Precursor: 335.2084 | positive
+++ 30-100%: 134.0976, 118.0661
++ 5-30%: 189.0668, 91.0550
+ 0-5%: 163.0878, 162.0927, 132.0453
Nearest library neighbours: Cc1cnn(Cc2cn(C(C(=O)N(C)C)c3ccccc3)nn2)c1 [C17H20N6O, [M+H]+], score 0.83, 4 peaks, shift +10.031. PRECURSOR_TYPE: [M+H]+. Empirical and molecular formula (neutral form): C17H26N4O3. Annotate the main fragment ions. 189.0668 C10H9N2O2+; 134.0976 C9H12N+; 132.0453 C8H6NO+; 118.0661 C8H8N+; 91.0550 C7H7+. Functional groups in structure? amide; imide; secondary amine; urea; benzene ring. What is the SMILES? C(NC(C(=O)N(C)C)c1ccccc1)C(=O)NC(=O)NCC(C)C. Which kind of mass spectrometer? Bruker timsTOF Pro 2. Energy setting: 40 eV. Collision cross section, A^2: 186.1.
